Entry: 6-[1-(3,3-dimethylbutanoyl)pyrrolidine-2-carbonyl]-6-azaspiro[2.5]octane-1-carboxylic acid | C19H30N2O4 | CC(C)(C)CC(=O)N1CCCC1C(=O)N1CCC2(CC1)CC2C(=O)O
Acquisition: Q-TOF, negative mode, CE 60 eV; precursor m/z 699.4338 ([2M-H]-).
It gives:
HIGH: 349.213 [C19H29N2O4-],251.140 [C13H19N2O3-]. MID: 207.150 [C12H19N2O-],194.118 [C11H16NO2-]. LOW: 154.088 [C8H12NO2-].
